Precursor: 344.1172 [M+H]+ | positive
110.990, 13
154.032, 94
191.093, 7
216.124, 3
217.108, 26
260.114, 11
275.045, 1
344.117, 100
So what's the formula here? C16H17N5O2S. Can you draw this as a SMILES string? Cc1cc(C)n(-c2ccc(=O)n(CCNC(=O)c3cccs3)n2)n1. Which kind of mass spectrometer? Orbitrap ID-X. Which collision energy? NCE 20.
